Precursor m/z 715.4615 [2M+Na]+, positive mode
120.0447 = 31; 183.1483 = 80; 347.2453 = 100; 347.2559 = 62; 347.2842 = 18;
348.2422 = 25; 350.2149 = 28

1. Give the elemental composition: C19H30N4O2
2. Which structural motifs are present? tertiary amine; urea; pyridine; piperidine; pyrrolidine
3. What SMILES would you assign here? CCCN1CCC(CNC(=O)N2CCC(Oc3cccnc3)C2)CC1
4. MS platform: Bruker timsTOF Pro 2
5. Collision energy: 60 eV
6. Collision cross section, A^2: 263.4
